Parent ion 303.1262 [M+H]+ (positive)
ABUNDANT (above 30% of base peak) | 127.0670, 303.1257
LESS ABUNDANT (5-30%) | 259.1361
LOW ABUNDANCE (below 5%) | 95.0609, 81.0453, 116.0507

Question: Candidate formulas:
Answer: C9H21Cl2FN6 (+0.1 ppm), C15H15FN4O2 (+3.4 ppm), C8H12F2N10O (+8.5 ppm); 43 CHNOPSFCl formulas within 10 ppm
Question: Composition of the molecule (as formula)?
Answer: C15H15FN4O2
Question: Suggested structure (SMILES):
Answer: Cc1ccccc1-c1noc(=O)n1Cc1cnn(CCF)c1
Question: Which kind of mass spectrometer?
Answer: Bruker timsTOF Pro 2
Question: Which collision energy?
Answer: 20 eV
Question: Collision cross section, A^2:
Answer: 172.9
